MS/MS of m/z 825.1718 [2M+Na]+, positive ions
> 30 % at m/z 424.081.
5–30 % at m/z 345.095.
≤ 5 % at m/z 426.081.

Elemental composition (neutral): C18H18F3NO4S
Which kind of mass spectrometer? Bruker timsTOF Pro 2
Which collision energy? stepped 20/40/60 eV
CCS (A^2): 260.6
